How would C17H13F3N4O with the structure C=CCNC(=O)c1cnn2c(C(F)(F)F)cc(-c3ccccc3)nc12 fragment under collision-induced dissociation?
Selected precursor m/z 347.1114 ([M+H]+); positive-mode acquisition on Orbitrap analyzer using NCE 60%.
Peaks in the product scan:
128.0493, 230
146.0599, 640
158.0399, 252
178.0462, 469
183.0416, 218
193.0633, 218
215.0414, 204
242.0523, 301
280.0692, 428
288.0580, 225
290.0536, 281
308.0639, 999
